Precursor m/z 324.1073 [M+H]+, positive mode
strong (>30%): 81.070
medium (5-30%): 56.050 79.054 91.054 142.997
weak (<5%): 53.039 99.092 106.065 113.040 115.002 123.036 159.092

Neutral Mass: 323.0991
Formula: C16H18FNO3S
Groups: amide, sulfone, benzene ring, aryl fluoride
Smiles: O=C(C1CC=CCC1)N1CC(S(=O)(=O)c2ccc(F)cc2)C1
Instrument: Orbitrap ID-X
Collision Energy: 60% (normalized)
